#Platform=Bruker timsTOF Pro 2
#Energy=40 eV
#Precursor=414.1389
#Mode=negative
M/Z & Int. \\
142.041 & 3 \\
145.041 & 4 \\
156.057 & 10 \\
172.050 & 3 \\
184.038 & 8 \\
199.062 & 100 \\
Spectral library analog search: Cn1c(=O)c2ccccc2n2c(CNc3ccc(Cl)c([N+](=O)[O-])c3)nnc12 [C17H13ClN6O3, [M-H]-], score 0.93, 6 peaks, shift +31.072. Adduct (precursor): [M+HCOO]-. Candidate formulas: C19H17F2N5O (+1.6 ppm), C12H25FN5O3PS (+2.0 ppm), C18H22ClF2N3O (-3.4 ppm), C16H21F2N5OS (-7.6 ppm), C14H24FNO9 (-7.6 ppm); 82 CHNOPSFCl formulas within 10 ppm. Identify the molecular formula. C19H17F2N5O. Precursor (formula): C20H18F2N5O3-. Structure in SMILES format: Cn1c(=O)c2ccccc2n2c(CNc3cccc(C(C)(F)F)c3)nnc12. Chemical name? 1-({[3-(1,1-difluoroethyl)phenyl]amino}methyl)-4-methyl-4H,5H-[1,2,4]triazolo[4,3-a]quinazolin-5-one.
